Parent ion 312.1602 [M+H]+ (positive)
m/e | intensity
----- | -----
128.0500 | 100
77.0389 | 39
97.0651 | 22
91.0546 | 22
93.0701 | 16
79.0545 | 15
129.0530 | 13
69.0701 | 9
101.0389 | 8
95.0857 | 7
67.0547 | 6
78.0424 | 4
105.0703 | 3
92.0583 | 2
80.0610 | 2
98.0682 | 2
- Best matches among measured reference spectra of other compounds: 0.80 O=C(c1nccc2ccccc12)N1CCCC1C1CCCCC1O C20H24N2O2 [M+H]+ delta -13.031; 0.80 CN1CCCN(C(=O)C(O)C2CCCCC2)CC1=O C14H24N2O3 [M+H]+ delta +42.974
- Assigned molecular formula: C19H21NO3
- Which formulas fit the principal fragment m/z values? 128.0500 C9H6N+, 97.0651 C6H9O+, 77.0389 C6H5+
- Propose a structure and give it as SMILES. CC1(C)C2OCCCC2C1OC(=O)c1nccc2ccccc12
- Instrument: Bruker timsTOF Pro 2
- Which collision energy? 60 eV
- Collision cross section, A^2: 170.6
